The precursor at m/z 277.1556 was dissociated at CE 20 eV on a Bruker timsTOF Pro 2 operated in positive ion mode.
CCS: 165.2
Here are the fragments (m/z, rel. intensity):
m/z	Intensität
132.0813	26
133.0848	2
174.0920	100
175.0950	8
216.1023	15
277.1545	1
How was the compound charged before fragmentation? [M+H]+
Top-ranked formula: C15H20N2O3
Suggested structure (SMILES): N(CCO)C(=O)CC1c2ccccc2CCN1C(C)=O
